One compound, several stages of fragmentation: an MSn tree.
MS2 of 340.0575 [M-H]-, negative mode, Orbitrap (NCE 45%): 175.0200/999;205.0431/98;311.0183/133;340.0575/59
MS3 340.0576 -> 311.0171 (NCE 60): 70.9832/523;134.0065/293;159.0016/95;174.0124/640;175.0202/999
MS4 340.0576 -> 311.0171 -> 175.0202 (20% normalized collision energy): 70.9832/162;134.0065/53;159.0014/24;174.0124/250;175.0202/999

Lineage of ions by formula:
C17H14N3OS2- -(C2H5)-> C15H9N3OS2-
- Molecular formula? C17H15N3OS2
- SMILES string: CCSc1ccc(C(=O)Nc2nc(-c3cccnc3)cs2)cc1
